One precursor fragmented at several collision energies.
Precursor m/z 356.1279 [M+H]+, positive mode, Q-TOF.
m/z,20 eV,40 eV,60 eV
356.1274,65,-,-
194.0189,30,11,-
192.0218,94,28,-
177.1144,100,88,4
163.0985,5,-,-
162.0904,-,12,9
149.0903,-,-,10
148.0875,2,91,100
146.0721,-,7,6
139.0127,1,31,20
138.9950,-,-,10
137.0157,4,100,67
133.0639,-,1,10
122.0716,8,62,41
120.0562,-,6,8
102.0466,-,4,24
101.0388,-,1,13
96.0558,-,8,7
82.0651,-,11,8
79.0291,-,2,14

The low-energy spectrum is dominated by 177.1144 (C9H13N4+), the high-energy spectrum by 148.0875 (C8H10N3+).
fragments	192.0218 C10H7ClNO+, 177.1144 C9H13N4+, 148.0875 C8H10N3+, 122.0716 C6H8N3+, 82.0651 C5H8N+, 79.0291 C4H3N2+
formula	C18H18ClN5O
smiles	c1cnc(N2CCN(Cc3ncc(-c4ccc(Cl)cc4)o3)CC2)nc1
